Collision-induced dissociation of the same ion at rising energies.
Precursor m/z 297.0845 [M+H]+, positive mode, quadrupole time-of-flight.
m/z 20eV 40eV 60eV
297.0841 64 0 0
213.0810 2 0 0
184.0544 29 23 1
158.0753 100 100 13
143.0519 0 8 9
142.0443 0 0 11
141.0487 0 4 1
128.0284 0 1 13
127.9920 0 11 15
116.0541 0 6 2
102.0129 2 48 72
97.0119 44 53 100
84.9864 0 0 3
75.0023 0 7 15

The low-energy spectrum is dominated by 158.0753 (C6H12N3S+), the high-energy spectrum by 97.0119 (C5H5S+).
{"fragments": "184.0544 C7H10N3OS+, 158.0753 C6H12N3S+, 142.0443 C5H8N3S+, 127.9920 C3H2N3OS+, 102.0129 C2H4N3S+, 97.0119 C5H5S+", "formula": "C12H16N4OS2", "smiles": "CC(C)(C)c1nnc(NC(=O)NCc2cccs2)s1", "name": "3-(5-tert-butyl-1,3,4-thiadiazol-2-yl)-1-[(thiophen-2-yl)methyl]urea"}
